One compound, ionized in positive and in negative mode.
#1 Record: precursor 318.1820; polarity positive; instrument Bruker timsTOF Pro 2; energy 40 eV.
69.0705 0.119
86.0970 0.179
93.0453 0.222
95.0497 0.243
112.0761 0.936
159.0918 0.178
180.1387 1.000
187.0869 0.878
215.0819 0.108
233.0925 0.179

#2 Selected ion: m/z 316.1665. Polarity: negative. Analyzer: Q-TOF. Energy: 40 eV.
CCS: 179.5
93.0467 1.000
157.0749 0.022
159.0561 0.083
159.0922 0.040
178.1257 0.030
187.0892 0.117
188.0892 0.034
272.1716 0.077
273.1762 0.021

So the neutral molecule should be 317.1747 from 318.1820 as [M+H]+; 317.1738 from 316.1665 as [M-H]-.
Formula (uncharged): C17H23N3O3. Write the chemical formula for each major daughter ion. from the [M-H]- precursor, 187.0892 C11H11N2O-; 178.1257 C11H16NO-; 159.0922 C10H11N2-; 159.0561 C9H7N2O-; 93.0467 C5H5N2-. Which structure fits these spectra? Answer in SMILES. O=C(O)c1cccc(NC2CCC(C(=O)N3CCCCC3)C2)n1.
